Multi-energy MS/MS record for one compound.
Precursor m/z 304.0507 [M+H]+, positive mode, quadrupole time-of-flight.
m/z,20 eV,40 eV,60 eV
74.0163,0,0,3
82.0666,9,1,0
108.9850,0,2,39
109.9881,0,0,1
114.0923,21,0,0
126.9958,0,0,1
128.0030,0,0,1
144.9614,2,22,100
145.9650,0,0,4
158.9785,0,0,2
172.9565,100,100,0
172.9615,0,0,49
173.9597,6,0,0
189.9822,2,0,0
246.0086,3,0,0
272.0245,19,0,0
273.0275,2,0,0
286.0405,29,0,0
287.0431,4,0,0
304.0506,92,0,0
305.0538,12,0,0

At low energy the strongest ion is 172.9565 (C7H3Cl2O+), but at high energy 144.9614 (C6H3Cl2+) outgrows it.
1. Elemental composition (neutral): C13H15Cl2NO3
2. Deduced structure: COC1CC(CO)N(C(=O)c2cc(Cl)ccc2Cl)C1
